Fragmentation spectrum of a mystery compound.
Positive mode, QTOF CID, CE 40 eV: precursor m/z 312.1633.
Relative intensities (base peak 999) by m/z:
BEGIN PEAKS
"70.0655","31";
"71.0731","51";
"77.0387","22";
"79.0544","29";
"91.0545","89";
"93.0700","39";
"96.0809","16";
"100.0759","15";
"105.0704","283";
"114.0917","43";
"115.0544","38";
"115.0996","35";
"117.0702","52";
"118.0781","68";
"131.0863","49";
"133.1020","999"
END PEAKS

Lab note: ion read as [M+H]+, so M = 312.1633 - 1.0073 = 311.1560 Da.
24 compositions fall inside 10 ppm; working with C16H25NO3S (+1.6 ppm; RDBE 5).
The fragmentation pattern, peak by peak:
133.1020 C10H13+, loss of C6H13NO3S
131.0863 C10H11+, loss of C6H15NO3S
118.0781 C9H10+, loss of C7H16NO3S
117.0702 C9H9+, loss of C7H17NO3S
115.0544 C9H7+, loss of C7H19NO3S
114.0917 C6H12NO+, loss of C10H14O2S
71.0731 C4H9N+, loss of C12H17O3S
Likely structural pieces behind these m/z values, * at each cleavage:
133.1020 *c1c(C)c(C)cc(C)c1C
131.0863 *c1c(C)c(C)cc(C)c1C
114.0917 *N1CC(C)OC(C)C1
The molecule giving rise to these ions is Cc1cc(C)c(C)c(S(=O)(=O)N2CC(C)OC(C)C2)c1C (C16H25NO3S).
